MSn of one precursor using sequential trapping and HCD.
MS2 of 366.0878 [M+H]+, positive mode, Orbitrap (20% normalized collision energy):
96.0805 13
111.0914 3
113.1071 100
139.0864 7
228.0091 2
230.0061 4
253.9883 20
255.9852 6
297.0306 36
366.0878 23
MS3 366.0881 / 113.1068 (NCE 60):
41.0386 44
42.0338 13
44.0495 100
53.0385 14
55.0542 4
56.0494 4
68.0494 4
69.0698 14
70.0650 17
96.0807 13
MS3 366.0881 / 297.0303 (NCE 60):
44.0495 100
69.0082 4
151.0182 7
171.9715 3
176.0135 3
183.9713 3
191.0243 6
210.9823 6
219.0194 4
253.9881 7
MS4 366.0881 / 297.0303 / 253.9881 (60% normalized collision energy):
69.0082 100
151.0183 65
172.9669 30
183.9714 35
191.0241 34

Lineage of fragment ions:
C16H18Cl2N5O+, minus C10H5Cl2N3O gives C6H13N2+
C16H18Cl2N5O+, minus C4H7N gives C12H11Cl2N4O+, minus C2H5N gives C10H6Cl2N3O+
1. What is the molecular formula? C16H17Cl2N5O
2. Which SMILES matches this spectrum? O=C(NCCN1CC=CC1)Nc1ccn(-c2ccc(Cl)cc2Cl)n1
